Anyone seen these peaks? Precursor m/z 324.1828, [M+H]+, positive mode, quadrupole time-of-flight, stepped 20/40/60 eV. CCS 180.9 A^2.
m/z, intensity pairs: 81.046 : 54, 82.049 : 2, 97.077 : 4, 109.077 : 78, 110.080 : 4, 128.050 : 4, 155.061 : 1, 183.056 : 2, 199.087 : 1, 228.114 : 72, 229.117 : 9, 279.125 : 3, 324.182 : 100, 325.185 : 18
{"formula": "C18H21N5O", "smiles": "CCNC(=O)c1cc(NCc2ccnn2CC)nc2ccccc12"}
